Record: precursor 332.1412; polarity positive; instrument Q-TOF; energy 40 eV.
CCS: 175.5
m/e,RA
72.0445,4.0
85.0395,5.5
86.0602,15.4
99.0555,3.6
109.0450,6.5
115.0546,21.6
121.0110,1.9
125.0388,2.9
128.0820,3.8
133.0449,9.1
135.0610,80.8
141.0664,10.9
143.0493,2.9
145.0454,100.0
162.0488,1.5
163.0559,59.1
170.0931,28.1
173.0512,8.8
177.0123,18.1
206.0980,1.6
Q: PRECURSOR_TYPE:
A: [M+H]+
Q: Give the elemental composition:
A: C17H18FN3O3
Q: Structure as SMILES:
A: Cc1nnc(C2CN(C(=O)C3CC3c3ccc(F)cc3)CCO2)o1
Q: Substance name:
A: 4-[2-(4-fluorophenyl)cyclopropanecarbonyl]-2-(5-methyl-1,3,4-oxadiazol-2-yl)morpholine
